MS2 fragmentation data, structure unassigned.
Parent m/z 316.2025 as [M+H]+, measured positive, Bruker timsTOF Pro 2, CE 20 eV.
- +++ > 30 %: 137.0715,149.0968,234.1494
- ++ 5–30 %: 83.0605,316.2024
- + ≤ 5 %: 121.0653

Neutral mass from [M+H]+: 316.2025 - 1.0073 = 315.1952 Da.
Q: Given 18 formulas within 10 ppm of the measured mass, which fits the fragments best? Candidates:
C11H25N9S -0.4 ppm, 100%
C18H25N3O2 +1.7 ppm, 100%
C13H26ClN7 +4.4 ppm, 100%
C11H22FN9O +6.6 ppm, 100%
No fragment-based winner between C18H25N3O2 and C11H25N9S; C18H25N3O2 is assigned (+1.7 ppm, RDBE 8).
Annotated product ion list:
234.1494 C14H20NO2+, loss of C4H6N2
149.0968 C10H13O+, loss of C8H13N3O
137.0715 C7H9N2O+, loss of C11H17NO
121.0653 C8H9O+, loss of C10H17N3O; methoxybenzyl
83.0605 C4H7N2+, loss of C14H19NO2
Portions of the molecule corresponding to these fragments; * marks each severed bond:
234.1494 *CCC(=O)N(C)C(C)Cc1ccc(OC)cc1
149.0968 *C(C)Cc1ccc(OC)cc1
137.0715 *C(=O)CCn1cc(C)cn1
121.0653 *Cc1ccc(OC)cc1
The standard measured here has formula C18H25N3O2 and structure c1cc(OC)ccc1CC(C)N(C)C(=O)CCn1cc(C)cn1.
